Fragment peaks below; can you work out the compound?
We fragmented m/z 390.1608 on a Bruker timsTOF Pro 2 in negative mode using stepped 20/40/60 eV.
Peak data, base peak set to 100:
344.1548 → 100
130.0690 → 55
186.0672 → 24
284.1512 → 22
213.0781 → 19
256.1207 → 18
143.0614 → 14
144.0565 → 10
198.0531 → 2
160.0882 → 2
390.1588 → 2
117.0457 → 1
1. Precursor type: [M+HCOO]-
2. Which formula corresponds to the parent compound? C17H23N5OS
3. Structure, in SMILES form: CC(NC(=O)N1CCSC(C)(C)C1)c1cccc(-n2cncn2)c1
4. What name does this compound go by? 2,2-dimethyl-N-{1-[3-(1H-1,2,4-triazol-1-yl)phenyl]ethyl}thiomorpholine-4-carboxamide
